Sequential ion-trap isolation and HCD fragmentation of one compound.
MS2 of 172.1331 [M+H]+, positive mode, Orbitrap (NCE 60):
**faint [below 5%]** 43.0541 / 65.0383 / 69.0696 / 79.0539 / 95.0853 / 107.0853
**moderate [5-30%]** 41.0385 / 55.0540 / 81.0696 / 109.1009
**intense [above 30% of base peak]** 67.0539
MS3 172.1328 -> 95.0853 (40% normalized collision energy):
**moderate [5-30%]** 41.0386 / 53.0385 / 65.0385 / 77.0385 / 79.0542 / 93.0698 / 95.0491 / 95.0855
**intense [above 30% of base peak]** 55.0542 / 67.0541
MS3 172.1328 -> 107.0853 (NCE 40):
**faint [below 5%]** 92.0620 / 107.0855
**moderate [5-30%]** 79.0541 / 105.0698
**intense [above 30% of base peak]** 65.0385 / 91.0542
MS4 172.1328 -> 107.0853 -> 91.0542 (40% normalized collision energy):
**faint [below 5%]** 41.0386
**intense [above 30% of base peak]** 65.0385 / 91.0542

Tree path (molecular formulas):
C9H18NO2+ -(C2H7NO2)-> C7H11+
C9H18NO2+ -(CH7NO2)-> C8H11+ -(CH4)-> C7H7+
Question: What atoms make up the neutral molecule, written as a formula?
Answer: C9H17NO2
Question: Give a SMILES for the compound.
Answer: CC1CCCC(C(N)C(=O)O)C1
